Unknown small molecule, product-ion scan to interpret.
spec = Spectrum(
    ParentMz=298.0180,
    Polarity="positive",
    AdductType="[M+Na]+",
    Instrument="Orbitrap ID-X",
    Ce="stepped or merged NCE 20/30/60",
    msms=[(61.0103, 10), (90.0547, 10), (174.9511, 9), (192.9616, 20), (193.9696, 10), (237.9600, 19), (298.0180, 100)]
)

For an [M+Na]+ ion, the uncharged species has mass 298.0180 - 22.9892 = 275.0288 Da.
Neutral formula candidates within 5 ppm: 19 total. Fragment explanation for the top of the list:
C10H13NO4S2 +0.7 ppm, 100%
C11H12ClFNO2P +3.5 ppm, 88%
C9H9NO9 +3.8 ppm, 76%
C7H11F2NO6S +4.6 ppm, 87%
C10H13NO4S2 explains the most fragment signal, so it is taken as the formula (+0.7 ppm, 5 rings plus double bonds).
Fragments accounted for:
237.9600 C7H5NNaO3S2+, loss of C3H8O
193.9696 C6H5NNaOS2+, loss of C4H8O3
Candidate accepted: O=C(O)C1CCCCN1S(=O)(=O)c1cccs1, C10H13NO4S2.
